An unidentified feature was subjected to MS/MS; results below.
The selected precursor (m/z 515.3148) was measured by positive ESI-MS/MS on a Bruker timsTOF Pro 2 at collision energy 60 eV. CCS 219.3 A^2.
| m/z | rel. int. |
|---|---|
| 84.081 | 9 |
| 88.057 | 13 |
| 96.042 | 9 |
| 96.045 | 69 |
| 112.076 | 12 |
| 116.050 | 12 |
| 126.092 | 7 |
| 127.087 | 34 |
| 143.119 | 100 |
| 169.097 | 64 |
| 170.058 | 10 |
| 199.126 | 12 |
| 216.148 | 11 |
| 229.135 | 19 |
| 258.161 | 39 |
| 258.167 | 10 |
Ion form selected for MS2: [2M+H]+. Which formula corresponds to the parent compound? C12H20FN3O2. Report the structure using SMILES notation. CC(=O)NC1CCCN(C(=O)C2(F)CCNC2)C1.
